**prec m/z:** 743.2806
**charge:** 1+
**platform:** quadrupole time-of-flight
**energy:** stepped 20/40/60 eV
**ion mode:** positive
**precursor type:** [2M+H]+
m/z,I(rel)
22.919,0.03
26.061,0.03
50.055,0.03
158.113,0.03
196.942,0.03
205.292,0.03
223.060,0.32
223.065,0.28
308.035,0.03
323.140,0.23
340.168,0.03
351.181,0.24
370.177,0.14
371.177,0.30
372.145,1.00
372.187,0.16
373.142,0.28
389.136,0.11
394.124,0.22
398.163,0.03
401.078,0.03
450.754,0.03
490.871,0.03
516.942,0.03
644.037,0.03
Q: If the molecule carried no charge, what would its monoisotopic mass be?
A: 371.1369
Q: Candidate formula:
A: C20H21NO6
Q: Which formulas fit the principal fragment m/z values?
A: 372.145 C20H22NO6+, 223.060 C11H11O5+
Q: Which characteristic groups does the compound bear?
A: carboxylic acid, amide, benzene ring
Q: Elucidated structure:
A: CCOc1cc(C(=O)NC2COc3ccccc3C2)ccc1OCC(=O)O
Q: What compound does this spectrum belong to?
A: 2-{4-[(3,4-dihydro-2H-1-benzopyran-3-yl)carbamoyl]-2-ethoxyphenoxy}acetic acid
